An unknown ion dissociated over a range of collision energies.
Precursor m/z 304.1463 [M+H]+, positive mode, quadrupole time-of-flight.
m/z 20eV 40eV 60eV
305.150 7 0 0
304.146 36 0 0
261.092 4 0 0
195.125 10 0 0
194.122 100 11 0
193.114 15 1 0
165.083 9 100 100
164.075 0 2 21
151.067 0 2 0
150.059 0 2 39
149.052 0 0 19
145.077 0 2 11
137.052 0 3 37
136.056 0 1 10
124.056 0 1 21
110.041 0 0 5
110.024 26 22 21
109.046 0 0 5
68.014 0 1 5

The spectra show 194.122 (C11H15FN2+) as the strongest signal at low energy, with 165.083 (C9H10FN2+) taking its place at high energy.
Question: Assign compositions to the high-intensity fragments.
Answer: 194.122 C11H15FN2+; 193.114 C11H14FN2+; 165.083 C9H10FN2+; 164.075 C9H9FN2+; 150.059 C8H7FN2+; 149.052 C8H6FN2+; 124.056 C7H7FN+; 110.024 C5H4NO2+
Question: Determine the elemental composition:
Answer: C16H18FN3O2
Question: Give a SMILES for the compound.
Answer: CCCN1CCN(C(=O)c2ncoc2C)c2cc(F)ccc21
